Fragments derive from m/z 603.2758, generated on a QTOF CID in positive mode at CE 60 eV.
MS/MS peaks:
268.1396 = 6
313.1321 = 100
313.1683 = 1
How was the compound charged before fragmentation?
[2M+Na]+
Chemical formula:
C16H19FN2O2
Assigned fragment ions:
313.1321 C16H19FN2NaO2+
